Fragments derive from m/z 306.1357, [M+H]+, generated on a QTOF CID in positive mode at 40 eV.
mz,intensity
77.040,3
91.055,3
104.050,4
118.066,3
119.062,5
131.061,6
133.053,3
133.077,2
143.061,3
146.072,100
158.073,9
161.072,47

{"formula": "C17H15N5O", "groups": "lactam, aniline nitrogen, benzene ring", "smiles": "O=C1NCc2ccc(NCc3ncnn3-c3ccccc3)cc21"}
